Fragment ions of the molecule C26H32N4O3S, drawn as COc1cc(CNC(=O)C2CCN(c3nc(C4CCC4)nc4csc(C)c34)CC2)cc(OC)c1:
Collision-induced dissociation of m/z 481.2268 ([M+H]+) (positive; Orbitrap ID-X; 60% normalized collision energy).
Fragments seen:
# ProductMz	Relative intensity
82.065	7.9
151.075	100.0
175.033	63.4
177.048	17.4
191.051	6.2
192.059	17.3
203.064	14.3
204.059	52.1
216.059	5.7
218.075	4.7
230.075	8.5
232.091	5.0
258.106	38.7
262.144	3.6
286.101	24.1
453.196	27.7
